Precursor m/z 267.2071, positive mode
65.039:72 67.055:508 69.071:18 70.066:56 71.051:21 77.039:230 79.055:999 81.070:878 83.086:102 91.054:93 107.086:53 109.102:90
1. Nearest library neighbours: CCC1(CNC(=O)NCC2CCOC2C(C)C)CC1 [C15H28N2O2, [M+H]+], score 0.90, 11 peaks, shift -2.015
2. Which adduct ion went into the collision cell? [M+H]+
3. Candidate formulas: C8H26N8S (-1.1 ppm), C15H26N2O2 (+1.5 ppm), C12H27FN2O3 (-2.8 ppm), C10H27ClN6 (+4.7 ppm), C8H23FN8O (+7.3 ppm)
4. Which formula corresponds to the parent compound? C15H26N2O2
5. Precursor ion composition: C15H27N2O2+
6. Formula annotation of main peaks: 109.102 C8H13+; 91.054 C7H7+; 83.086 C6H11+; 81.070 C6H9+; 79.055 C6H7+; 77.039 C6H5+; 67.055 C5H7+; 65.039 C5H5+
7. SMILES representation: C1(NC(=O)NCC2CCOC2C(C)C)CC=CCC1
8. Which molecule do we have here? 1-(cyclohex-3-en-1-yl)-3-{[(2R,3R)-2-(propan-2-yl)oxolan-3-yl]methyl}urea
9. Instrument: Bruker timsTOF Pro 2
10. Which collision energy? 60 eV
11. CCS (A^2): 166.3
